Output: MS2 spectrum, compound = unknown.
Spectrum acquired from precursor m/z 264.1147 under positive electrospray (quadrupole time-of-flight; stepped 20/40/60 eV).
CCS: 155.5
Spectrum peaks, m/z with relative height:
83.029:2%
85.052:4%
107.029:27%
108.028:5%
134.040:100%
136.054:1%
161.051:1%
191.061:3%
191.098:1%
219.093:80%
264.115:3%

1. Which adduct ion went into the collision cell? [M+H]+
2. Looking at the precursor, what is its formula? C13H15FN3O2+
3. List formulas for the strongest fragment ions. 219.093 C12H12FN2O+; 134.040 C8H5FN+; 107.029 C7H4F+; 85.052 C4H7NO+
4. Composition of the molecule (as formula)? C13H14FN3O2
5. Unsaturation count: 8
6. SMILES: N#Cc1cc(F)ccc1CN1CCOCC1C(N)=O
